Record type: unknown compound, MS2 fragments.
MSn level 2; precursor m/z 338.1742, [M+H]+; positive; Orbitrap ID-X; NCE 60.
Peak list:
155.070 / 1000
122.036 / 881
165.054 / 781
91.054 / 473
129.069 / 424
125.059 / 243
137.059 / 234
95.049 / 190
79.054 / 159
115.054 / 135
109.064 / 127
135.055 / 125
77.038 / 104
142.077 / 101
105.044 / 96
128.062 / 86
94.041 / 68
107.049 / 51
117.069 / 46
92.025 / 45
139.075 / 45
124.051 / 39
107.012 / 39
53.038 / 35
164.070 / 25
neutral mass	337.1678
diagnostic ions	91.054 = benzyl/tropylium, 77.038 = phenyl
formula	C21H23NO3
groups	amide, methoxy, benzene ring
smiles	COc1cc(OC)cc(C(=O)N2CC3(CC(c4ccccc4)C3)C2)c1
